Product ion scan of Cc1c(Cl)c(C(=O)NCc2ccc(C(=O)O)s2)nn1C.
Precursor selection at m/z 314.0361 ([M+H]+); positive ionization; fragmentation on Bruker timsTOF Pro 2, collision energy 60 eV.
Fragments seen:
30-100%	85.011 [C4H5S+]; 97.011 [C5H5S+]; 113.006 [C5H5OS+]; 141.001 [C6H5O2S+]; 157.017 [C6H6ClN2O+]
5-30%	87.996
0-5%	84.004 [C4H4S+]
